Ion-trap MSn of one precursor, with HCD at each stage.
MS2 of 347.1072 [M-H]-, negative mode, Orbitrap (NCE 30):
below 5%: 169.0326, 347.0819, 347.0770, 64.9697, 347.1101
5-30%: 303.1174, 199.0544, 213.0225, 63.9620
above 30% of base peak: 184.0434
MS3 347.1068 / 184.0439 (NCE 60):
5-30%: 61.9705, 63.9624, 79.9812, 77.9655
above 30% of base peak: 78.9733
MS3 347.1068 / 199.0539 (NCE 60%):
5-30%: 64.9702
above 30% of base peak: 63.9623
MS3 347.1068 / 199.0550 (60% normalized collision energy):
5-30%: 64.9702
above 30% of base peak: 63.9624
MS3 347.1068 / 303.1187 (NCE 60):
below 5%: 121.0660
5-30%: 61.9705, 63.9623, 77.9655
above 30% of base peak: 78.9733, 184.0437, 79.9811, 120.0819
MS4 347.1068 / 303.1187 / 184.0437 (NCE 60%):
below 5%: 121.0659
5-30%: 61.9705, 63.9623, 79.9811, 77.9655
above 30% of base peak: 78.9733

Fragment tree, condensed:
C17H19N2O4S-, minus C9H9NO2 gives C8H10NO2S-
C17H19N2O4S-, minus C9H8O2 gives C8H11N2O2S-
C17H19N2O4S-, minus CO2 gives C16H19N2O2S-, minus C8H9N gives C8H10NO2S-
Question: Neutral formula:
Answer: C17H20N2O4S
Question: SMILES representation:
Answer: CCc1cccnc1CNS(=O)(=O)c1cc(C(=O)O)cc(C)c1C
